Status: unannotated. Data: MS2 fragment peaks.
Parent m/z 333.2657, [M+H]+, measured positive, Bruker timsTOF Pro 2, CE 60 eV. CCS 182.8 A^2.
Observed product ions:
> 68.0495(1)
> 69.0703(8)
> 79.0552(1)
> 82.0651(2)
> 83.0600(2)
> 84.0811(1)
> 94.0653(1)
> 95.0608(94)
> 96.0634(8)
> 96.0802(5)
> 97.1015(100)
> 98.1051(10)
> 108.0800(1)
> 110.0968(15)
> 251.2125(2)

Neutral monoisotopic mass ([M+H]+): 333.2657 - 1.0073 = 332.2584 Da
Accurate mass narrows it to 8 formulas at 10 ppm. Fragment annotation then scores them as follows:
C16H33FN4O2 -1.0 ppm, 55%
C19H32N4O +2.4 ppm, 93%
C17H37N2O2P -2.5 ppm, 53%
C12H29FN10 +7.1 ppm, 93%
Both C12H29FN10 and C19H32N4O rationalize the MS/MS pattern to the same extent, and the correct formula is C19H32N4O (+2.4 ppm, RDBE 6).
Fragment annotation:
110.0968 C7H12N+, loss of C12H21N3O
97.1015 C7H13+, loss of C12H20N4O
96.0802 C6H10N+, loss of C13H23N3O
95.0608 C5H7N2+, loss of C14H26N2O
69.0703 C5H9+, loss of C14H24N4O
Possible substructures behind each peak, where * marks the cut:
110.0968 *CCC1CCN(C*)C1
97.1015 *C1(CC)CCCC1
95.0608 *Cc1nccn1C
69.0703 *C1(*)CCCC1
Note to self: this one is n1ccn(C)c1CN1CCC(CCNC(=O)C2(CC)CCCC2)C1, C19H32N4O.
The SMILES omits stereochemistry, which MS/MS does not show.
